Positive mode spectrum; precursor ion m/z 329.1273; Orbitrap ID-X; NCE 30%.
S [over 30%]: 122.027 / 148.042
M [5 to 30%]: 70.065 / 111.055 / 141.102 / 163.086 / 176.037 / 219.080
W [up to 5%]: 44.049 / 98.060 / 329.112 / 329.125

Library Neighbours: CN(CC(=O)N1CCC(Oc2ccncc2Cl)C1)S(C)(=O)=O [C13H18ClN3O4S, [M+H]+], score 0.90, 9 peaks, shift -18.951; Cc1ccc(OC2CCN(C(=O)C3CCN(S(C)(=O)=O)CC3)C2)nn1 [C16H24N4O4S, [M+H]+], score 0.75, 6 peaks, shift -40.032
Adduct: [M+H]+
Formula: C13H20N4O4S
Fragments: 219.080 C8H15N2O3S+, 176.037 C6H10NO3S+, 163.086 C9H11N2O+, 141.102 C7H13N2O+, 122.027 C3H8NO2S+, 111.055 C5H7N2O+, 70.065 C4H8N+, 44.049 C2H6N+
Diagnostic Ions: 70.065 = pyrrolinium (proline/pyrrolidine immonium)
Smiles: Cc1ccc(OC2CCN(C(=O)CN(C)S(C)(=O)=O)C2)nn1
